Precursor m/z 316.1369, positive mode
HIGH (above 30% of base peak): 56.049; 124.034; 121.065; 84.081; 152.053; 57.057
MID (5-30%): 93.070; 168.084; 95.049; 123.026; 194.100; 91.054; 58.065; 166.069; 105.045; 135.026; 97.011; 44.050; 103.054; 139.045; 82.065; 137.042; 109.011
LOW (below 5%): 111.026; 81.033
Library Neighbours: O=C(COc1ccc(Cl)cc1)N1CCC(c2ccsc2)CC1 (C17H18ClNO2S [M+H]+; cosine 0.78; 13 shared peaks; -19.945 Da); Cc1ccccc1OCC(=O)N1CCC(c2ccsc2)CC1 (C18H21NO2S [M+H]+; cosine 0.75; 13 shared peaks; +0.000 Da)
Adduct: [M+H]+
Candidate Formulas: C18H21NO2S (+1.0 ppm), C9H22ClN5O5 (-4.2 ppm), C15H19F2NO4 (+4.5 ppm); 17 CHNOPSFCl formulas within 5 ppm
Formula: C18H21NO2S
Fragments: 152.053 C8H10NS+, 124.034 C7H8S+, 121.065 C8H9O+, 84.081 C5H10N+, 56.049 C3H6N+
Diagnostic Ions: 84.081 = tetrahydropyridinium (piperidine type)
Smiles: CC(Oc1ccccc1)C(=O)N1CCC(c2ccsc2)CC1
Instrument: Orbitrap ID-X
Collision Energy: NCE 60
